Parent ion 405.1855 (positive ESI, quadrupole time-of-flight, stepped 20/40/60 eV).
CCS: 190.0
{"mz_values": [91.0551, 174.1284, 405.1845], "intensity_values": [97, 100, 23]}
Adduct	[M+H]+
Formula	C21H28N2O4S
Fragments	174.1284 C12H16N+; 91.0551 C7H7+
Smiles	COc1cccc(OC)c1S(=O)(=O)N(C)C1CCN(Cc2ccccc2)CC1
